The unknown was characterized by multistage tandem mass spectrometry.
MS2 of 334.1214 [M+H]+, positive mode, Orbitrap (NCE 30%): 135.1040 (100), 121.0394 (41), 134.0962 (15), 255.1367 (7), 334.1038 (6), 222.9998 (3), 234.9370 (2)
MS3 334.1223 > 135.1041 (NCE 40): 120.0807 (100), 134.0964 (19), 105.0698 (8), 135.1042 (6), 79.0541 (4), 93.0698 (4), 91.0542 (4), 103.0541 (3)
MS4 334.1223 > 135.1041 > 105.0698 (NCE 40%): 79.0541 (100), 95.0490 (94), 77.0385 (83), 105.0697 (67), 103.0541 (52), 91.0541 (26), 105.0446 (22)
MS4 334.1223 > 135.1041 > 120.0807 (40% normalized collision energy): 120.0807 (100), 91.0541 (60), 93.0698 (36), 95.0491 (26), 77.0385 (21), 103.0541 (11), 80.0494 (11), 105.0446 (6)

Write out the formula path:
C16H20N3O3S+ -(C7H7N2O3S)-> C9H13N+ -(CH4N)-> C8H9+
C16H20N3O3S+ -(C7H7N2O3S)-> C9H13N+ -(CH3)-> C8H10N+
Q: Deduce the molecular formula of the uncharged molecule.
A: C16H19N3O3S
Q: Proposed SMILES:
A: Cc1ccc(C)c(N(CC(=O)Nc2cccnc2)S(C)(=O)=O)c1
Q: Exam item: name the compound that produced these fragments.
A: 2-[2,5-dimethyl(methylsulfonyl)anilino]-N-(3-pyridinyl)acetamide
